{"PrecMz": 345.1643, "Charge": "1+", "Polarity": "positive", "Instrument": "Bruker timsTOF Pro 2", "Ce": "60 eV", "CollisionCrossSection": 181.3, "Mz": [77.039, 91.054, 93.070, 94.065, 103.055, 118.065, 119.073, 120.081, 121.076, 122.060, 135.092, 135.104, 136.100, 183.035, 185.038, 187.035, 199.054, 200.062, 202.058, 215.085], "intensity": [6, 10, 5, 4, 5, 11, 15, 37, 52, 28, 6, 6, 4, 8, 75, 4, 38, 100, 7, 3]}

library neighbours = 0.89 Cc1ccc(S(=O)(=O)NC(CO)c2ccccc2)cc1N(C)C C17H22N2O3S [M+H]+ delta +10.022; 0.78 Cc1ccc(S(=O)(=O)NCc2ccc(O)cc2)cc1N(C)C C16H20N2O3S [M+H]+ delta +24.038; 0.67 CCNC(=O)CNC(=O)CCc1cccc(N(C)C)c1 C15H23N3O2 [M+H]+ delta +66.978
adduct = [M+H]+
neutral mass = 344.1558
candidate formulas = C17H29O3PS (-1.4 ppm), C18H29ClO2S (-1.9 ppm), C11H26ClFN6OS (+2.6 ppm), C19H24N2O2S (+3.4 ppm), C12H21FN8OS (+7.9 ppm); 62 CHNOPSFCl formulas within 10 ppm
formula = C19H24N2O2S
fragments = 183.035 C8H9NO2S+, 120.081 C8H10N+, 119.073 C8H9N+, 118.065 C8H8N+, 91.054 C7H7+
diagnostic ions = 77.039 = phenyl
rdbe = 9
smiles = c1(N(C)C)cc(S(=O)(=O)NC2(c3ccccc3)CCC2)ccc1C
